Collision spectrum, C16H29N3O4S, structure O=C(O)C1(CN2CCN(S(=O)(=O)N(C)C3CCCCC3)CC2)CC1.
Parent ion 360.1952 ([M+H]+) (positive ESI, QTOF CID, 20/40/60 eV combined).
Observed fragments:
81.034 (5, C5H5O+), 83.061 (6, C4H7N2+), 85.076 (9, C4H9N2+), 97.077 (4, C5H9N2+), 99.045 (15, C5H7O2+), 99.092 (21, C5H11N2+), 139.124 (6, C8H15N2+), 142.087 (12, C7H12NO2+), 149.039 (27), 167.119 (7, C9H15N2O+), 179.049 (7), 183.114 (6, C9H15N2O2+), 185.129 (33, C9H17N2O2+), 192.081 (5), 247.075 (56, C9H15N2O4S+), 360.196 (100, C16H30N3O4S+)
Ion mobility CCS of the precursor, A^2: 189.3
